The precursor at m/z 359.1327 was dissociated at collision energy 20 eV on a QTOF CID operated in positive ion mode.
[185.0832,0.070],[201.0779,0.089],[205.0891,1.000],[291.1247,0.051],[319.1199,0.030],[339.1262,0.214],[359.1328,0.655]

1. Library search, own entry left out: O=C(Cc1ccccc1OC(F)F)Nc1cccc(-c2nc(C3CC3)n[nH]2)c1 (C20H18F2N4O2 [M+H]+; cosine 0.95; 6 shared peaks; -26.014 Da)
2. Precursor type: [M+H]+
3. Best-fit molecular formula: C18H16F2N4O2
4. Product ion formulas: 339.1262 C18H16FN4O2+; 319.1199 C18H15N4O2+
5. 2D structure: Cc1nc(-c2cccc(NC(=O)Cc3ccccc3OC(F)F)c2)n[nH]1
